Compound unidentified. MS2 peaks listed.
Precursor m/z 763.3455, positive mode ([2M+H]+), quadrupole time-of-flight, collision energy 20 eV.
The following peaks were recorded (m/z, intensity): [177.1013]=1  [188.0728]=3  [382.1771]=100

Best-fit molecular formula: C21H23N3O4. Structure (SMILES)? O=C(NC1CCN(C(=O)c2ccco2)CC1)c1ccc(N2CCCC2=O)cc1. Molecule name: N-[1-(furan-2-carbonyl)piperidin-4-yl]-4-(2-oxopyrrolidin-1-yl)benzamide.
